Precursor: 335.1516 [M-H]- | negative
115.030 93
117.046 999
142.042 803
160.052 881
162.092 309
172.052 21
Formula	C19H20N4O2
Fragments	162.092 C10H12NO-, 160.052 C8H6N3O-, 142.042 C8H4N3-, 117.046 C7H5N2-, 115.030 C7H3N2-
Rdbe	12
Smiles	N(C)(C)C(=O)c1cccc(CCNC(=O)c2cccc3cn[nH]c23)c1
Instrument	Bruker timsTOF Pro 2
Collision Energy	40 eV
Ccs	179.1
